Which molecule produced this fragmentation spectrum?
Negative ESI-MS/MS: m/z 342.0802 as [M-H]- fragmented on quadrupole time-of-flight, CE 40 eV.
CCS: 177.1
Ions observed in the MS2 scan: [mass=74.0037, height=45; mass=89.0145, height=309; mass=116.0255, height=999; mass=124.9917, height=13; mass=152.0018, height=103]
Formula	C13H18ClN5O2S
Smiles	O=S(=O)(NCc1nnc2ccc(Cl)cn12)N1CCCCCC1
